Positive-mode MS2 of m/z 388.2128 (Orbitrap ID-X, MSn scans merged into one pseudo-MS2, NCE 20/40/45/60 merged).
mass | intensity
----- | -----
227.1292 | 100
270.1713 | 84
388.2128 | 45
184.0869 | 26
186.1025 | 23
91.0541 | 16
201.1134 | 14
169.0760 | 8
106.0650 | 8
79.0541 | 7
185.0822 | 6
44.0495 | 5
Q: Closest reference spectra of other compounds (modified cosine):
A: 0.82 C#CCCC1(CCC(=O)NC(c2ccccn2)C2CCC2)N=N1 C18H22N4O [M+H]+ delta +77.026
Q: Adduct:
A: [M+H]+
Q: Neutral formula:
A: C23H25N5O
Q: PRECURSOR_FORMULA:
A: C23H26N5O+
Q: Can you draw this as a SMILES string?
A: Cc1ccc(Nc2ccc(N3CCN(C(=O)Cc4ccccc4)CC3)nn2)cc1
